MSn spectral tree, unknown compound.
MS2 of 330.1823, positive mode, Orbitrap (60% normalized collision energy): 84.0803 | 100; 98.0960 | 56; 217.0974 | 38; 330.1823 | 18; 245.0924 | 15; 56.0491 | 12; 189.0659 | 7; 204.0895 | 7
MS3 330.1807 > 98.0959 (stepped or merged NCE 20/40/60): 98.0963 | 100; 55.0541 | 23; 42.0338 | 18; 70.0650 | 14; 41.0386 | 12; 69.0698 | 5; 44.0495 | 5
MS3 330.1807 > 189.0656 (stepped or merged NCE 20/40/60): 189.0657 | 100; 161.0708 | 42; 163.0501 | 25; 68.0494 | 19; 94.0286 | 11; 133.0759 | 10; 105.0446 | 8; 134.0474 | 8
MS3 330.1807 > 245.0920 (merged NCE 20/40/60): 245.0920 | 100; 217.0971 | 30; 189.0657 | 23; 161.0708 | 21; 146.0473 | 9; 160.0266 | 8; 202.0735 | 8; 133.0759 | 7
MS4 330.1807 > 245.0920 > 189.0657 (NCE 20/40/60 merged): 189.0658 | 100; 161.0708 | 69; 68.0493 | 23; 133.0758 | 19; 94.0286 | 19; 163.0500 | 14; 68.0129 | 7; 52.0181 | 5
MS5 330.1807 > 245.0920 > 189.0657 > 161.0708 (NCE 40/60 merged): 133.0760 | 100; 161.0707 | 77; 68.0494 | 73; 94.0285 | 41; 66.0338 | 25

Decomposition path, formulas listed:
C18H24N3O3+ -(C12H12N2O3)-> C6H12N+
C18H24N3O3+ -(C8H15NO)-> C10H9N2O2+
C18H24N3O3+ -(C5H11N)-> C13H13N2O3+ -(C3H4O)-> C10H9N2O2+ -(CO)-> C9H9N2O+
{"adduct": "[M+H]+", "formula": "C18H23N3O3", "smiles": "CCc1nc2cc3c(cc2n1CC(=O)N1CCCCC1)OCCO3"}
